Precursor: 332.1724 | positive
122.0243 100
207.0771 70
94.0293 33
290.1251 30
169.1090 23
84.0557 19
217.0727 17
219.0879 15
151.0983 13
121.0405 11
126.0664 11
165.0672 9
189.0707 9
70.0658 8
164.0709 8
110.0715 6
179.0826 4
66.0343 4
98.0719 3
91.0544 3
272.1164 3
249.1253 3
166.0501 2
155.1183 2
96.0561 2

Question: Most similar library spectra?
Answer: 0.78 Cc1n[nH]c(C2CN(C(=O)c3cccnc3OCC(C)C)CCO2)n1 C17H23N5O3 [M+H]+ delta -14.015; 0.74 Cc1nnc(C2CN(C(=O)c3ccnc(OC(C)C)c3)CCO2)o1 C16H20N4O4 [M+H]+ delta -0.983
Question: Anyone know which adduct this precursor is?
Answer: [M+H]+
Question: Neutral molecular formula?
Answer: C16H21N5O3
Question: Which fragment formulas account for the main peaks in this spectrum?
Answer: 290.1251 C13H16N5O3+, 207.0771 C10H11N2O3+, 169.1090 C7H13N4O+, 151.0983 C7H11N4+, 122.0243 C6H4NO2+, 121.0405 C6H5N2O+, 94.0293 C5H4NO+, 84.0557 C3H6N3+
Question: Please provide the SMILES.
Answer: CC(C)Oc1cc(C(=O)N2CCOC(c3nncn3C)C2)ccn1
Question: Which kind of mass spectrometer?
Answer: Bruker timsTOF Pro 2
Question: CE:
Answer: 40 eV
Question: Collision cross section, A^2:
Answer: 183.4
